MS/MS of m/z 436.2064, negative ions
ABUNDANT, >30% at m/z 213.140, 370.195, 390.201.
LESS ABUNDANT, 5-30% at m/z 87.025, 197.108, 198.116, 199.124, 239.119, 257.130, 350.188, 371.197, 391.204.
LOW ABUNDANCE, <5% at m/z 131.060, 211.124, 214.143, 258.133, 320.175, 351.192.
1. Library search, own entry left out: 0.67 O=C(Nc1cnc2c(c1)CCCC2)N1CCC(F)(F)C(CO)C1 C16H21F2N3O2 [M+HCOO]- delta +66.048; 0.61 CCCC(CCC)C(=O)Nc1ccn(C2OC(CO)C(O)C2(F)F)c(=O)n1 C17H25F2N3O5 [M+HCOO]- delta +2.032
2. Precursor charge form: [M+HCOO]-
3. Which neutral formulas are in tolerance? C18H28F3N3O3 (-0.2 ppm), C21H27F2N3O2 (+2.7 ppm), C24H26FN3O (+5.6 ppm); 64 CHNOPSFCl formulas within 10 ppm
4. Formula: C21H27F2N3O2
5. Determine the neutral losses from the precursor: CH2O2 (formic acid from the adduct) to 390.201
6. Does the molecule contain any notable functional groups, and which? amide; benzene ring; morpholine; imidazole
7. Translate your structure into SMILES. O=C(Cn1c(C2CCCCC2)nc2ccccc21)N1CCOCC1CC(F)F
8. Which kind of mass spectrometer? Bruker timsTOF Pro 2
9. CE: 20/40/60 eV combined
10. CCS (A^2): 200.5
